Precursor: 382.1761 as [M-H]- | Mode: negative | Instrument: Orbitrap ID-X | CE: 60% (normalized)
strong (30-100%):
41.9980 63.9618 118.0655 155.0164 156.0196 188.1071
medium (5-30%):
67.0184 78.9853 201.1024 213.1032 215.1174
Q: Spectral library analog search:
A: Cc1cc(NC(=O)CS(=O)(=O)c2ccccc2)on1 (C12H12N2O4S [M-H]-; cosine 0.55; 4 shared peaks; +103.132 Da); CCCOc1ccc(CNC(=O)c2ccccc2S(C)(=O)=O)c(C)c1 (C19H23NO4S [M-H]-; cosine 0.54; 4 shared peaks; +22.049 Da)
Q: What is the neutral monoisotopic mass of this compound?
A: 383.1845
Q: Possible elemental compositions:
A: C15H26N7O3P (-0.3 ppm), C18H29ClF3NO2 (-1.3 ppm), C12H24F3N9S (+1.6 ppm), C21H25N3O4 (-2.9 ppm); 35 CHNOPSFCl formulas within 5 ppm
Q: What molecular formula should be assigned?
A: C21H25N3O4
Q: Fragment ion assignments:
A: 215.1174 C13H15N2O-; 213.1032 C13H13N2O-; 201.1024 C12H13N2O-; 188.1071 C12H14NO-; 118.0655 C8H8N-; 67.0184 C4H3O-; 41.9980 CNO-
Q: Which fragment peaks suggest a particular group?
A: 41.9980 = cyanate
Q: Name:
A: 7-BUTANAMIDO-2-(FURAN-2-CARBONYL)-N,N-DIMETHYL-1,2,3,4-TETRAHYDROISOQUINOLINE-3-CARBOXAMIDE
Q: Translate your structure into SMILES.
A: CCCC(=O)Nc1ccc2c(c1)CN(C(=O)c1ccco1)C(C(=O)N(C)C)C2
